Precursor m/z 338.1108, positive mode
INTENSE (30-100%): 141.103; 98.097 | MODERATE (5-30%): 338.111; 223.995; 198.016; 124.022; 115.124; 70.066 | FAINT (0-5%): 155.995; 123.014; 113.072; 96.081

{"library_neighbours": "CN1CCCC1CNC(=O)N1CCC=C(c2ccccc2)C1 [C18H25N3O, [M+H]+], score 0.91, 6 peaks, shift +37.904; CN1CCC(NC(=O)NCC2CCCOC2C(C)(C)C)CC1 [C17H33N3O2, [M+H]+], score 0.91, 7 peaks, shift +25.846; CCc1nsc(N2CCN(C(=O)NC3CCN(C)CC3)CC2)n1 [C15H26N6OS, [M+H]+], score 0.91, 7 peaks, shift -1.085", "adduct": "[M+H]+", "candidate_formulas": "C14H19N5OS2 (+1.2 ppm), C11H23ClF2NO4P (+4.1 ppm), C13H16ClN7O2 (-5.6 ppm), C14H19F3NO3P (-5.8 ppm), C18H15N3O4 (-8.1 ppm); 71 CHNOPSFCl formulas within 10 ppm", "formula": "C14H19N5OS2", "smiles": "Cc1ccsc1-c1nsc(NC(=O)NC2CCN(C)CC2)n1", "instrument": "Bruker timsTOF Pro 2", "collision_energy": "20/40/60 eV combined", "ccs": "181.2"}
